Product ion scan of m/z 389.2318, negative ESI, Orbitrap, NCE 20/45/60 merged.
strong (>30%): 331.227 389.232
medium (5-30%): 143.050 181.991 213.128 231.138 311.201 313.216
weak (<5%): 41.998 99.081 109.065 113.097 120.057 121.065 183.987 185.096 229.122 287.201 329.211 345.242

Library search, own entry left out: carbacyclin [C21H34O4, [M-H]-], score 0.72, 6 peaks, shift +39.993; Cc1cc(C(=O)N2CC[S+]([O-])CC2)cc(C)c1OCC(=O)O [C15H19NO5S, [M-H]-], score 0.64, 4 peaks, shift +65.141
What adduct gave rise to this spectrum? [M-H]-
Elemental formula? C23H34O5
Deduce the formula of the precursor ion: C23H33O5-
RDBE: 7
Class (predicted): Benzene and substituted derivatives / Phenoxyacetic acid derivatives
Q: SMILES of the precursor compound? CCCCCC(O)CCC1C(O)CC2Cc3c(cccc3OCC(=O)O)CC21
What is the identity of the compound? Treprostinil
